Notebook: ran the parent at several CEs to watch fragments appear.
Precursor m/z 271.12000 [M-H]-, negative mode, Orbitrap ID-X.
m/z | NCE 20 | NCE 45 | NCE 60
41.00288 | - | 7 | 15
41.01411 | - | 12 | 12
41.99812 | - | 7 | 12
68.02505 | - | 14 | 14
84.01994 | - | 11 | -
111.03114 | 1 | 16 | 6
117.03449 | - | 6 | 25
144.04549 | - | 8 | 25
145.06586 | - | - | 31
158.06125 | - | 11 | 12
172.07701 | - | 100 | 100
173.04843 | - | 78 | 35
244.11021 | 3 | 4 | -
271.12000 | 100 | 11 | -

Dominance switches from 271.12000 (C14H15N4O2-) to 172.07701 (C11H10NO-) across the collision energy range.
Fragments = 173.04843 C10H7NO2-; 172.07701 C11H10NO-; 158.06125 C10H8NO-; 145.06586 C10H9O-; 117.03449 C8H5O-; 111.03114 C3H3N4O-; 68.02505 C2H2N3-; 41.99812 CNO-
Formula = C14H16N4O2
Smiles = COc1ccc(C2CCN(C(=O)c3cn[nH]n3)C2)cc1
